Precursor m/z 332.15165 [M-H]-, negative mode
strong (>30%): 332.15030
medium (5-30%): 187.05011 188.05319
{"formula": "C19H19N5O", "precursor_ion": "C19H18N5O-", "smiles": "C1CCc2c(ncnc2C(=O)Nc2cc(C)nn2-c2ccccc2)C1", "instrument": "Orbitrap ID-X", "collision_energy": "20% (normalized)"}
